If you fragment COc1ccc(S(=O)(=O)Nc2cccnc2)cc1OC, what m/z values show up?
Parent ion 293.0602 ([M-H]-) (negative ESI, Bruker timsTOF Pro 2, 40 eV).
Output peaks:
93.0466   0.07 / 95.0145   0.14 / 118.0302   0.03 / 120.0210   0.02 / 121.0295   0.04 / 143.0613   0.24 / 145.0294   0.03 / 148.0406   0.04 / 170.0487   0.03 / 171.0564   0.37 / 172.0393   0.11 / 185.0725   0.03 / 187.0628   0.03 / 198.0433   0.02 / 199.0513   1.00 / 211.0513   0.04 / 213.0673   0.19 / 249.0341   0.17 / 263.0137   0.15 / 277.0295   0.20
